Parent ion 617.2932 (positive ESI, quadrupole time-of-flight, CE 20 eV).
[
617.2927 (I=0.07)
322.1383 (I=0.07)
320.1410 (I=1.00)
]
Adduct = [2M+Na]+
Formula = C14H23N3O2S
